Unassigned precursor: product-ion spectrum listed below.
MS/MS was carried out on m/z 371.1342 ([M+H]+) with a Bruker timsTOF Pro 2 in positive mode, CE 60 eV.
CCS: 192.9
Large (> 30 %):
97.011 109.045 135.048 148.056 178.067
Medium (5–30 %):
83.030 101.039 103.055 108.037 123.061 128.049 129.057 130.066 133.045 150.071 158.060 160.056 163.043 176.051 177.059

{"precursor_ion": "C19H20FN4OS+", "diagnostic_ions": "109.045 = fluorobenzyl", "formula": "C19H19FN4OS", "groups": "amide, benzene ring, piperidine, thiophene, aryl fluoride", "smiles": "C1(c2ccsc2)CCN(C(=O)c2cn(-c3ccc(F)cc3C)nn2)CC1"}
